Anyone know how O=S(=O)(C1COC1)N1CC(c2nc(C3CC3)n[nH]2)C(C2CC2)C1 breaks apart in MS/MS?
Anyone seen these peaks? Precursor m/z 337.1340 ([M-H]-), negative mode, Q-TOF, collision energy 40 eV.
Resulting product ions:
large, > 30 %: 174.104 188.120 215.130 217.146. medium, 5–30 %: 121.065 186.091. small, ≤ 5 %: 120.997 172.076 172.087 186.103.
CCS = 187.9
